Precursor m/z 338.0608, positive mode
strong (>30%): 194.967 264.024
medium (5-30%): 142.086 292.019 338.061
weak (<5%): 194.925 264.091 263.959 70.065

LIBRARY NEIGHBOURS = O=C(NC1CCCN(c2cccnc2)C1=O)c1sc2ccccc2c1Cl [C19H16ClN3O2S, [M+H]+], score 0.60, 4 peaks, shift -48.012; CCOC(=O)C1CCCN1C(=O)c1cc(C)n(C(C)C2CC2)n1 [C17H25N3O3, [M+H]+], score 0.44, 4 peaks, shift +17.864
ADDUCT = [M+H]+
CANDIDATE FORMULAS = C14H9F6NO2 (-0.7 ppm), C16H16ClNO3S (-1.2 ppm), C11H19ClF3NOS2 (-4.0 ppm); 48 CHNOPSFCl formulas within 5 ppm
FORMULA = C16H16ClNO3S
FRAGMENTS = 264.024 C13H11ClNOS+, 194.967 C9H4ClOS+, 142.086 C7H12NO2+
SMILES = CCOC(=O)C1CCCN1C(=O)c1sc2ccccc2c1Cl
NAME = ethyl 1-[(3-chloro-1-benzothien-2-yl)carbonyl]-2-pyrrolidinecarboxylate
INSTRUMENT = Orbitrap ID-X
COLLISION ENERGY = NCE 20
